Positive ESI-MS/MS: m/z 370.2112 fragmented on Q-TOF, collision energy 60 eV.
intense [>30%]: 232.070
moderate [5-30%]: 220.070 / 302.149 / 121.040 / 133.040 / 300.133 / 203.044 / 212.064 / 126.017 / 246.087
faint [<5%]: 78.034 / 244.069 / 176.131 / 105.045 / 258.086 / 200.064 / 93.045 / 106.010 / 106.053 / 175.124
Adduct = [M+H]+
Neutral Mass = 369.2028
Precursor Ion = C19H27F3N3O+
Formula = C19H26F3N3O
Rdbe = 7
Groups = amide, aniline nitrogen, pyridine, trifluoromethyl
Smiles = CC(C1CC1)N(CC(F)(F)F)C(=O)c1ccc(N2CCCCCC2)nc1
Name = 6-(azepan-1-yl)-N-(1-cyclopropylethyl)-N-(2,2,2-trifluoroethyl)pyridine-3-carboxamide
